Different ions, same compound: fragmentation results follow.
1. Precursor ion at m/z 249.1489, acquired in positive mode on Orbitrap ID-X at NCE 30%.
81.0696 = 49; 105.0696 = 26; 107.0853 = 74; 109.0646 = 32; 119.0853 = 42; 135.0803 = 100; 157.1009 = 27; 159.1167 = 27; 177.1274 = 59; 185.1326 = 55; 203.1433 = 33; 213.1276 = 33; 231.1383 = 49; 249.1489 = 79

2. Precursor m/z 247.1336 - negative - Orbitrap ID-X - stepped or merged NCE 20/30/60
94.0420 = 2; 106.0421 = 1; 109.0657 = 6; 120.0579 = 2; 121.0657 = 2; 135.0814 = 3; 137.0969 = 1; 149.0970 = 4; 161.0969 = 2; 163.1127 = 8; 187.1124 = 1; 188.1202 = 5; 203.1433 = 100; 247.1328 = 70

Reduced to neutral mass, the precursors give 248.1416 from 249.1489 as [M+H]+; 248.1409 from 247.1336 as [M-H]-.
Formula: C15H20O3
Fragments: from the [M+H]+ precursor, 231.1383 C15H19O2+; 185.1326 C14H17+; 177.1274 C12H17O+; 135.0803 C9H11O+; 107.0853 C8H11+
Name: Rupestonic acid
Smiles: CC1=C2CC(C(=C)C(=O)O)CCC(C)C2CC1=O
